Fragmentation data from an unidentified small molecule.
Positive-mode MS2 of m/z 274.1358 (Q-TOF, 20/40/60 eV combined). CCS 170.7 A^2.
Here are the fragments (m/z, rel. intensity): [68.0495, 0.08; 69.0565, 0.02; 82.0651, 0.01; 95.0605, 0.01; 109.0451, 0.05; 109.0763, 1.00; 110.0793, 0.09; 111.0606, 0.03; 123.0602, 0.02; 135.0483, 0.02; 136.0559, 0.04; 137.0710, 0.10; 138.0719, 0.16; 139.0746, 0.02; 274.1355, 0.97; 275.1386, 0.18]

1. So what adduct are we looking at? [M+H]+
2. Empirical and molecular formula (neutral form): C15H16FN3O
3. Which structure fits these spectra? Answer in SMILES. Cc1n[nH]c(C)c1CC(=O)N1Cc2cccc(F)c2C1
